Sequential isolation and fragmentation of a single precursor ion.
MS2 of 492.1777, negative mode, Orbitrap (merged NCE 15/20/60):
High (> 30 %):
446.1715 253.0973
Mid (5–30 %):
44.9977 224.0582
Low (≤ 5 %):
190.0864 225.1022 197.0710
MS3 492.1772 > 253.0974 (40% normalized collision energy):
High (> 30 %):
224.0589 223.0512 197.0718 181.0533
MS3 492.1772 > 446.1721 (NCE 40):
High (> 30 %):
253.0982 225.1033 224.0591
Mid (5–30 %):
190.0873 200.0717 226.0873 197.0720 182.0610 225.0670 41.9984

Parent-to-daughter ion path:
C26H26N3O7- -(C11H13NO5)-> C15H13N2O2-
C26H26N3O7- -(CH2O2)-> C25H24N3O5-
Q: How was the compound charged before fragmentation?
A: [M+HCOO]-
Q: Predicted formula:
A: C25H25N3O5
Q: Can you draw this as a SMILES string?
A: O=C(NCc1ccc(OC)c(OC)c1)Nc1ccc2c(c1)C(=O)N(CC)c1ccccc1O2
